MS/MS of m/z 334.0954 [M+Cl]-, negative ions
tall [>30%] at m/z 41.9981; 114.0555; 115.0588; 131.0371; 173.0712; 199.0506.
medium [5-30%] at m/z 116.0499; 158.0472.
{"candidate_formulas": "C10H18N7O2P (+0.1 ppm), C14H19F2N3S (-2.6 ppm), C16H17N3O3 (-3.3 ppm); 16 CHNOPSFCl formulas within 5 ppm", "formula": "C16H17N3O3", "diagnostic_ions": "41.9981 = cyanate", "rdbe": "10", "groups": "amide; lactam; benzene ring", "smiles": "Cc1noc(-c2ccccc2)c1NC(=O)C1CCNC(=O)C1", "instrument": "Orbitrap ID-X", "collision_energy": "60% (normalized)"}
